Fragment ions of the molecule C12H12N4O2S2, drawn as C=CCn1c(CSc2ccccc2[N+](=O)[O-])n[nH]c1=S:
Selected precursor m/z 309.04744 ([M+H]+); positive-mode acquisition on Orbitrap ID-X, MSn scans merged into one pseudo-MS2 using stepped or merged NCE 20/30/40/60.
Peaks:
MAJOR (>30%): 154.04343
MODERATE (5-30%): 95.06040; 96.06822; 132.02268; 152.94495; 155.05130; 170.95565
